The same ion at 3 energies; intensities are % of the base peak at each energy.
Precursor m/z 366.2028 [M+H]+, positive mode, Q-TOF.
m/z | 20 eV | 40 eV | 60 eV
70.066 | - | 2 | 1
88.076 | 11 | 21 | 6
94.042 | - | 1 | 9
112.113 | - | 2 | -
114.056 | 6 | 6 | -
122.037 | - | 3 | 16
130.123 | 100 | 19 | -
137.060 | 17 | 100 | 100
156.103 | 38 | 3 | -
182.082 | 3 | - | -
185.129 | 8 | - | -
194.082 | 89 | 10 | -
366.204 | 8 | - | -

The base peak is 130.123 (C7H16NO+) when the collision energy is low and 137.060 (C8H9O2+) when it is high.
FRAGMENTS	194.082 C10H12NO3+; 156.103 C8H14NO2+; 137.060 C8H9O2+; 130.123 C7H16NO+; 88.076 C4H10NO+
FORMULA	C18H27N3O5
SMILES	COc1cc(CNC(=O)N2CCC(C)OC(C)C2)ccc1OCC(N)=O
NAME	rac-(2R,7S)-N-{[4-(carbamoylmethoxy)-3-methoxyphenyl]methyl}-2,7-dimethyl-1,4-oxazepane-4-carboxamide
